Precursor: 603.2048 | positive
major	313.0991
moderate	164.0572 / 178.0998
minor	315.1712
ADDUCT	[2M+Na]+
FORMULA	C15H18N2O2S
RDBE	8
INSTRUMENT	Bruker timsTOF Pro 2
COLLISION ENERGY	stepped 20/40/60 eV
CCS	239.2
